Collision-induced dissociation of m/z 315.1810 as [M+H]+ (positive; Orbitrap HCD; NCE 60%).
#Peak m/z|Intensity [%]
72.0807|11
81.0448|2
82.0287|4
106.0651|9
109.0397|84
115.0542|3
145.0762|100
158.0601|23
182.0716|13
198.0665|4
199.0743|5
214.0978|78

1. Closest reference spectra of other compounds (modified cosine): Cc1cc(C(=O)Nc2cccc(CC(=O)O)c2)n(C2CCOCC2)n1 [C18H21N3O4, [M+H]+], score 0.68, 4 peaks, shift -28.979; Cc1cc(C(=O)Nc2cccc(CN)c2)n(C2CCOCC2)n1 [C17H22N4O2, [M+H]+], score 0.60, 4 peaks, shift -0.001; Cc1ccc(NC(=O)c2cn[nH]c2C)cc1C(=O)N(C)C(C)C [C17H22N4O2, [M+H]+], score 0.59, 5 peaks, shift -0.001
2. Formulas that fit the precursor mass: C17H30OS2 (-0.3 ppm), C17H22N4O2 (-1.8 ppm), C12H22F4N4O (+2.4 ppm), C16H26O6 (+2.5 ppm), C12H25F3N4S (-4.7 ppm); 16 CHNOPSFCl formulas within 5 ppm
3. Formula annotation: C17H22N4O2
4. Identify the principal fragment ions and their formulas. 214.0978 C12H12N3O+; 198.0665 C11H8N3O+; 182.0716 C11H8N3+; 145.0762 C9H9N2+; 109.0397 C5H5N2O+; 106.0651 C7H8N+; 82.0287 C4H4NO+; 72.0807 C4H10N+
5. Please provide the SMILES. COc1ccnc(Nc2ccc(CN(C(C)=O)C(C)C)cc2)n1
6. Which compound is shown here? N-({4-[(4-methoxypyrimidin-2-yl)amino]phenyl}methyl)-N-(propan-2-yl)acetamide
